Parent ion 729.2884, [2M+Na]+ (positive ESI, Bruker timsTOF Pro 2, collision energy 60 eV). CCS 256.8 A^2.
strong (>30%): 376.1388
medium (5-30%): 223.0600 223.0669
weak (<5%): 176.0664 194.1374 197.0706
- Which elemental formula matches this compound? C18H19N5O3
- Fragment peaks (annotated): 376.1388 C18H19N5NaO3+
- Molecular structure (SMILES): O=C(Nc1ccn(Cc2ccccn2)n1)NC(CO)c1cccc(O)c1
- What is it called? 1-[2-hydroxy-1-(3-hydroxyphenyl)ethyl]-3-{1-[(pyridin-2-yl)methyl]-1H-pyrazol-3-yl}urea
